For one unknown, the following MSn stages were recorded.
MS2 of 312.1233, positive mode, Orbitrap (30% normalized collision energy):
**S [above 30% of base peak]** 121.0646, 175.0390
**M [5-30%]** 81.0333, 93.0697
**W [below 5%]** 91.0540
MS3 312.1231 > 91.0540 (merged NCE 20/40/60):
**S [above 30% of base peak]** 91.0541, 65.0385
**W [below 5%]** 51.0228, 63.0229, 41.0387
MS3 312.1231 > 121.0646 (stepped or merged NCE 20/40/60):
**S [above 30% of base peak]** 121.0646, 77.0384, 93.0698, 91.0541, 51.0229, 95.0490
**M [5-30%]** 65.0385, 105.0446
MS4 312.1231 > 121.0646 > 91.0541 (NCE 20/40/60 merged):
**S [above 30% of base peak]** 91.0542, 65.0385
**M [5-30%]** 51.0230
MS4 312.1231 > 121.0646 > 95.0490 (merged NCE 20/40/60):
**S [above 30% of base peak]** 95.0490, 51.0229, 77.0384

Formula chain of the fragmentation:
C18H18NO4+ -(C11H11NO4)-> C7H7+
C18H18NO4+ -(C10H9NO3)-> C8H9O+ -(CH2O)-> C7H7+
C18H18NO4+ -(C10H9NO3)-> C8H9O+ -(C2H2)-> C6H7O+
Question: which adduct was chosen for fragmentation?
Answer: [M+H-H2O]+
Question: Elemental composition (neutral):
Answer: C18H19NO5
Question: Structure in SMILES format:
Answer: COc1cccc2cc(C(=O)NCC(C)(O)Cc3ccco3)oc12
